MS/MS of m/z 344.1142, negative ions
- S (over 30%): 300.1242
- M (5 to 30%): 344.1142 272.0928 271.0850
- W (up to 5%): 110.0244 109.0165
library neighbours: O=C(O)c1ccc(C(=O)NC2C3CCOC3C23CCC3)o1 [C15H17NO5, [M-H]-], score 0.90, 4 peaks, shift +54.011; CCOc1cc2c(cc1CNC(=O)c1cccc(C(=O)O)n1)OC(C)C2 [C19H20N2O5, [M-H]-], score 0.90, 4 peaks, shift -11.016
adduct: [M-H]-
formula: C18H19NO6
fragments: 300.1242 C17H18NO4-, 272.0928 C15H14NO4-, 271.0850 C15H13NO4-
smiles: CCOc1cc2c(cc1CNC(=O)c1ccc(C(=O)O)o1)OC(C)C2
instrument: Orbitrap ID-X
collision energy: NCE 15%
